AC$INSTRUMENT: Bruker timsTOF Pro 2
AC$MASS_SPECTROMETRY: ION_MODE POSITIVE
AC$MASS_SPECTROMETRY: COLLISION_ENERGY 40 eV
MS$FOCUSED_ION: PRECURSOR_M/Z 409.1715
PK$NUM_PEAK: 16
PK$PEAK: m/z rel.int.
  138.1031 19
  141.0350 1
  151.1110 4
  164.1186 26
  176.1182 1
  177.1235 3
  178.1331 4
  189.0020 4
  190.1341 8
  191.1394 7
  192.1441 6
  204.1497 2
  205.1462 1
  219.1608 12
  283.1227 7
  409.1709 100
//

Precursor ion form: [M+H]+. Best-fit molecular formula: C19H25FN4O3S. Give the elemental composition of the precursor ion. C19H26FN4O3S+. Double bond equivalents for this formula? 9. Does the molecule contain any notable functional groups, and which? methoxy; sulfonamide; benzene ring; piperidine; aryl fluoride. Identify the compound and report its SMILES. COc1ccc(S(=O)(=O)N2CCCC(c3nnc4n3CCCCC4)C2)cc1F.
